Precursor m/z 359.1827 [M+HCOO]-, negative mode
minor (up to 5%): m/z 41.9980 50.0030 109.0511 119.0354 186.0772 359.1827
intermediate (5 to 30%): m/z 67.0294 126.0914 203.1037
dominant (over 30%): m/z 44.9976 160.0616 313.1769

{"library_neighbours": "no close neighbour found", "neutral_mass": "314.1855", "formula": "C16H22N6O", "precursor_ion": "C17H23N6O3-", "rdbe": "9", "smiles": "O=C(NCCNc1ccc(-n2cccn2)nn1)C1CCCCC1", "name": "N-(2-((6-(1H-pyrazol-1-yl)pyridazin-3-yl)amino)ethyl)cyclohexanecarboxamide", "instrument": "Orbitrap ID-X", "collision_energy": "stepped or merged NCE 15/20/60"}
